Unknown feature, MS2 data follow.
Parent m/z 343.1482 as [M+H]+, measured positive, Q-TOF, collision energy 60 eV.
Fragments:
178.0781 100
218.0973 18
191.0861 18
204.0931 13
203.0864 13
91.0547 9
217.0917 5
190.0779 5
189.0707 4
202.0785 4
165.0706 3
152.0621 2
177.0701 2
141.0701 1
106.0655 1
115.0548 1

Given [M+H]+, one obtains M = 343.1482 - 1.0073 = 342.1409 Da.
With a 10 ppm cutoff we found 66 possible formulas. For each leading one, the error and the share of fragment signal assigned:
C14H17F3N6O -2.0 ppm, 99%
C19H22N2O2S +2.1 ppm, 100%
C10H19N10O2P -6.1 ppm, 100%
Fragment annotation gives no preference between C19H22N2O2S and C10H19N10O2P; C19H22N2O2S is the formula (+2.1 ppm, RDBE 10).
Fragment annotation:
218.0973 C16H12N+, loss of C3H11NO2S
204.0931 C16H12+, loss of C3H11N2O2S
203.0864 C16H11+, loss of C3H12N2O2S
191.0861 C15H11+, loss of C4H12N2O2S
190.0779 C15H10+, loss of C4H13N2O2S
178.0781 C14H10+, loss of C5H13N2O2S
91.0547 C7H7+, loss of C12H16N2O2S; benzyl/tropylium
Fragment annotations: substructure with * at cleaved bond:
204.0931 *C1CC2c3ccccc3C1c1ccccc12
203.0864 *C1CC2c3ccccc3C1c1ccccc12
191.0861 *CC1c2ccccc2C(*)c2ccccc21
190.0779 *CC1c2ccccc2C(*)c2ccccc21
Hence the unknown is CN(C)S(=O)(=O)NCC1CC2c3ccccc3C1c1ccccc12, corresponding to C19H22N2O2S.
